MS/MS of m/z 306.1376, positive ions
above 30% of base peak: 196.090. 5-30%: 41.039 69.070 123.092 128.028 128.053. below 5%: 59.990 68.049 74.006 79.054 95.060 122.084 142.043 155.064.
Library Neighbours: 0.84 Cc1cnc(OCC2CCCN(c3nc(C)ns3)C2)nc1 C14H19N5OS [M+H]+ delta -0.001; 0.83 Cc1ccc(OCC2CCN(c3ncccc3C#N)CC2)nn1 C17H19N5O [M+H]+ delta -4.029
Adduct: [M+H]+
Formula: C14H19N5OS
Smiles: Cc1ccc(OCC2CCN(c3nc(C)ns3)CC2)nn1
Instrument: Orbitrap ID-X, MSn scans merged into one pseudo-MS2
Collision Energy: stepped or merged NCE 15/20/40/60
